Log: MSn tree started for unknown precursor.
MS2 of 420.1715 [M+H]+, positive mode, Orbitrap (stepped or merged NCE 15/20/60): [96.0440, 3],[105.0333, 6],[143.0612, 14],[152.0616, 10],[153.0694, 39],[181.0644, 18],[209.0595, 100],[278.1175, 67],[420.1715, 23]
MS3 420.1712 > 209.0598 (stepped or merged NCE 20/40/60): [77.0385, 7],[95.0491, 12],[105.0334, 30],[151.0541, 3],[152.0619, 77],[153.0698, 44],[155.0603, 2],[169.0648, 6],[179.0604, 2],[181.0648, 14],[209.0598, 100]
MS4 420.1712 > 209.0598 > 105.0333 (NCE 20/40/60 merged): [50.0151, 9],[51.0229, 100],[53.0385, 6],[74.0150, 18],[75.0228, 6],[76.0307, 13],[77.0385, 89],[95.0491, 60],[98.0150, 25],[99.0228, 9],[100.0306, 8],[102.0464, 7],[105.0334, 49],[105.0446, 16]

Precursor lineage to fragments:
C24H23FN3O3+ -(C10H14FN3O)-> C14H9O2+ -(C7H4O)-> C7H5O+
formula: C24H22FN3O3
smiles: CCc1ncnc(OC2CCN(C(=O)c3ccccc3C(=O)c3ccccc3)C2)c1F
